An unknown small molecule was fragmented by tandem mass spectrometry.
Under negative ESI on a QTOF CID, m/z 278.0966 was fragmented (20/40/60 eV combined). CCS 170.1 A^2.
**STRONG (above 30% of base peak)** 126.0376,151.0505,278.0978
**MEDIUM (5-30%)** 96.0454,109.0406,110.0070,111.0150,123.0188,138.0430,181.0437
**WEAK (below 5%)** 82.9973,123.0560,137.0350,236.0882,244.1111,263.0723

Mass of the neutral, [M-H]- basis: 278.0966 + 1.0073 = 279.1039 Da
With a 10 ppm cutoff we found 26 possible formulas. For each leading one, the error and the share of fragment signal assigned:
C13H17N3O2S -1.0 ppm, 100%
C8H18ClN7S +2.1 ppm, 99%
C10H15F2N3O4 +2.9 ppm, 99%
C10H18FN3O3S -5.1 ppm, 100%
C9H18F4NO2P +9.8 ppm, 83%
Parsimony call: C13H17N3O2S (-1.0 ppm, RDBE 7) beats C10H18FN3O3S, which covers the fragments equally but needs more heteroatom kinds.
Peak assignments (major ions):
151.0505 C7H7N2O2-, loss of C6H9NS
138.0430 C6H6N2O2-, loss of C7H10NS
126.0376 C6H8NS-, loss of C7H8N2O2
111.0150 C5H5NS-, loss of C8H11N2O2
110.0070 C5H4NS-, loss of C8H12N2O2
Fragment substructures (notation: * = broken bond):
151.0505 *CNC(=O)c1c(C)noc1C
138.0430 *NC(=O)c1c(C)noc1C
126.0376 *c1nc(C(C)C)cs1
The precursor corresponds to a C13H17N3O2S species with structure C(NC(=O)c1c(C)noc1C)c1nc(C(C)C)cs1.
